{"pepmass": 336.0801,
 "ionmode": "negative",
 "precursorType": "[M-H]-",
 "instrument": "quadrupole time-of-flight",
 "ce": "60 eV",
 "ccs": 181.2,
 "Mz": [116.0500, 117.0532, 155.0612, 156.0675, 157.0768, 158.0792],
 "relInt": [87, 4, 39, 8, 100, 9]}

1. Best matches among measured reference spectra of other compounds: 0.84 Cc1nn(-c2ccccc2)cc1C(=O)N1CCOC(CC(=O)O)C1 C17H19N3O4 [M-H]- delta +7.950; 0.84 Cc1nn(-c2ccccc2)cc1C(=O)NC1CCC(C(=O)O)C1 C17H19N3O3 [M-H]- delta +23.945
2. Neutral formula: C18H15N3O2S
3. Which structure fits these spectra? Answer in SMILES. Cc1ccc(NS(=O)(=O)c2ccc(CC#N)cc2)c2cccnc12
